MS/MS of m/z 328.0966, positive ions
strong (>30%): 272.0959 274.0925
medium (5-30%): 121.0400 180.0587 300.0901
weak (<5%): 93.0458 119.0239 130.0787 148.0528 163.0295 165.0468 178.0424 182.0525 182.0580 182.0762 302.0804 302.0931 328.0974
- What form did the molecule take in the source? [M+H]+
- Which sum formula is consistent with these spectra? C16H14ClN5O
- Report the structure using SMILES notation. O=C(c1ccc2nnnn2c1)N1CCC(c2cccc(Cl)c2)C1
- Compound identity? 3-(3-chlorophenyl)-1-{[1,2,3,4]tetrazolo[1,5-a]pyridine-6-carbonyl}pyrrolidine
- Instrument: Bruker timsTOF Pro 2
- CE: 20 eV
- Collision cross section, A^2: 179.7
